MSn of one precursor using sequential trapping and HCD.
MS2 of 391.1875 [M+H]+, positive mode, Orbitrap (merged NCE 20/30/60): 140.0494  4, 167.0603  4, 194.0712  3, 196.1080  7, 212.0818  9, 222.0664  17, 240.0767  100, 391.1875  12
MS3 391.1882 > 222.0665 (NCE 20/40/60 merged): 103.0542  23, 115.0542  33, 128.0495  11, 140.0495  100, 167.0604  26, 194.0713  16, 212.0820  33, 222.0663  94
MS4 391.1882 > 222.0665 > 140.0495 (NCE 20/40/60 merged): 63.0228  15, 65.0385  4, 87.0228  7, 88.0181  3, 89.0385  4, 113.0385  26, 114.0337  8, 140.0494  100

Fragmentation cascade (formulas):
C21H23N6O2+ -(C8H15N3O)-> C13H8N3O+
1. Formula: C21H22N6O2
2. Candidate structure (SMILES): O=C(c1cnn2c(-c3ccccc3)ccnc12)N1CCC(N2CCNC2=O)CC1
